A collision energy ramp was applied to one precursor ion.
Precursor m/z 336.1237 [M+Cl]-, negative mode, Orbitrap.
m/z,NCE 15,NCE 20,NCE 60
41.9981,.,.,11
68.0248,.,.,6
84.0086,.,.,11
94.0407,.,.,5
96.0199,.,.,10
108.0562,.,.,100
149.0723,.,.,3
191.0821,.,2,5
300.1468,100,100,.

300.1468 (C15H18N5O2-) is most intense at low collision energy but is overtaken by 108.0562 (C5H6N3-) at high collision energy.
fragments	300.1468 C15H18N5O2-; 108.0562 C5H6N3-; 96.0199 C3H2N3O-; 84.0086 C3H2NO2-; 41.9981 CNO-
formula	C15H19N5O2
smiles	CCc1cnccc1C(=O)NCC1CCC(c2ncn[nH]2)O1
